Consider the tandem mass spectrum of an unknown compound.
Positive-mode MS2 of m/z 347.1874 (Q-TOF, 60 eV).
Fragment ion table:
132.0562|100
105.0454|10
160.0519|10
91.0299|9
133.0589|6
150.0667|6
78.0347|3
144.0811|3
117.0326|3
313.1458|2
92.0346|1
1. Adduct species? [M+H]+
2. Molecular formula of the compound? C21H22N4O
3. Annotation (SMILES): Cn1cnc2c(C(=O)N3c4ccccc4C4(C)CCCCC34)ccnc21
4. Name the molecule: (4aS,9aS)-4a-methyl-9-{3-methyl-3H-imidazo[4,5-b]pyridine-7-carbonyl}-2,3,4,4a,9,9a-hexahydro-1H-carbazole
